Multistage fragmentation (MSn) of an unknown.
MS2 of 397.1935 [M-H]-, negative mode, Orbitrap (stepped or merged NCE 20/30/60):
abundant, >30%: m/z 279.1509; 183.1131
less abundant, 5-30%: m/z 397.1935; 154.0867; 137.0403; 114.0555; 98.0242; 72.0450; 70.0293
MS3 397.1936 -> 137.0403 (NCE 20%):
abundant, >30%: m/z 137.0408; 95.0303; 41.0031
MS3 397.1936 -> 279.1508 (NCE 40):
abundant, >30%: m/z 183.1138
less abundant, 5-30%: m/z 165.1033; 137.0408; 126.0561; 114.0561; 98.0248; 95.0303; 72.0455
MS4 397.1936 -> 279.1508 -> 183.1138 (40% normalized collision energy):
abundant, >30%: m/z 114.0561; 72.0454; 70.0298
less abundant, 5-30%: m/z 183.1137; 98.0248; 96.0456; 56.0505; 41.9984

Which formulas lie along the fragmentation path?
C23H26FN2O3- -(C15H20N2O2)-> C8H6FO-
1. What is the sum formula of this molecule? C23H27FN2O3
2. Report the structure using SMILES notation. CC(O)(CNC(=O)C1CCCN(C(=O)Cc2ccccc2)C1)c1ccc(F)cc1
